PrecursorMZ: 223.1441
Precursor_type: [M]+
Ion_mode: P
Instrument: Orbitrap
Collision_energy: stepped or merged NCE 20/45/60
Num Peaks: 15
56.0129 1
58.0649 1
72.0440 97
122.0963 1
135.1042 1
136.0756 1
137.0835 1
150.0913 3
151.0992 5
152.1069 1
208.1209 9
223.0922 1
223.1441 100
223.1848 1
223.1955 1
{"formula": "C12H19N2O2+", "groups": "quaternary ammonium; carbamate; benzene ring", "name": "Neostigmine", "smiles": "CN(C)C(=O)Oc1cccc([N+](C)(C)C)c1"}
